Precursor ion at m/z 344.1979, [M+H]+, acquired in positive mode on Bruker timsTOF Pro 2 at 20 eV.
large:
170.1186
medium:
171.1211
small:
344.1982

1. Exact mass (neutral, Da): 343.1896
2. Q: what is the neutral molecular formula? C19H25N3O3
3. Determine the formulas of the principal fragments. 170.1186 C9H16NO2+
4. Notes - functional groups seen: carboxylic acid, tertiary amine, benzene ring
5. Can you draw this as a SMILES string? CCc1ccc(-c2noc(CN3CCCC(CC(=O)O)CC3)n2)cc1
